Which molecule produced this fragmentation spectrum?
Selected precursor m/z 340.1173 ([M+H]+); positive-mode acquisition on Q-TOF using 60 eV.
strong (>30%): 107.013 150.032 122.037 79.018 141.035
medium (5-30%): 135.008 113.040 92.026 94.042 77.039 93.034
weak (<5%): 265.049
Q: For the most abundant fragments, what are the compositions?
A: 150.032 C8H6O3+, 122.037 C7H6O2+, 94.042 C6H6O+
Q: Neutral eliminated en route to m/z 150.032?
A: C6H12F4NO
Q: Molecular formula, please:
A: C14H17F4NO4
Q: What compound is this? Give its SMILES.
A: COc1ccc(OCC(F)(F)C(F)F)c(C(=O)NCC(C)O)c1
